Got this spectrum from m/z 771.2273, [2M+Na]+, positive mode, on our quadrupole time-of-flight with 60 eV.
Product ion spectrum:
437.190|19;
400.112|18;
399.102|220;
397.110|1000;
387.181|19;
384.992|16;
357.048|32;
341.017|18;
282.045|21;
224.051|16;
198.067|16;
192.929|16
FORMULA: C20H20ClFN2O2
GROUPS: urea, benzene ring, morpholine, aryl fluoride, aryl chloride
SMILES: O=C(NC1CC1c1cccc(F)c1)N1CCOC(c2ccc(Cl)cc2)C1
